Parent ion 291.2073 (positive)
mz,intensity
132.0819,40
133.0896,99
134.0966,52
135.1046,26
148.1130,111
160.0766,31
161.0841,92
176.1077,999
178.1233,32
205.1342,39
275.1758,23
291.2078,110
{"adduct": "[M+H]+", "neutral_mass": "290.1994", "candidate_formulas": "C10H26N8S (-0.3 ppm), C17H26N2O2 (+2.1 ppm), C12H27ClN6 (+5.0 ppm), C14H30N2O2S (-9.6 ppm); 8 CHNOPSFCl formulas within 10 ppm", "formula": "C17H26N2O2", "smiles": "CCc1nc(C(C)C)ccc1C(=O)NCCC1(CO)CC1", "instrument": "Bruker timsTOF Pro 2", "collision_energy": "40 eV", "ccs": "176.8"}
